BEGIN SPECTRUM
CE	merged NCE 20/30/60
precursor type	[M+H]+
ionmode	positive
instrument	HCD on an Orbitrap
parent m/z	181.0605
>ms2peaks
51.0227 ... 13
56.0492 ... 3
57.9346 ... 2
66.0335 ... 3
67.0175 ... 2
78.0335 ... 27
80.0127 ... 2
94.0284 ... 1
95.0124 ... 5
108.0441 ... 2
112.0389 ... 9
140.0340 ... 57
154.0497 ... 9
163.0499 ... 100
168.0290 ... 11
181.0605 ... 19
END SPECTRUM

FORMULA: C8H8N2O3
FRAGMENTS: 163.0499 C8H7N2O2+, 78.0335 C5H4N+
GROUPS: carboxylic acid; amide; pyridine
SMILES: c1cc(C(=O)NC)ncc1C(=O)O
NAME: 6-(methylcarbamoyl)pyridine-3-carboxylic acid
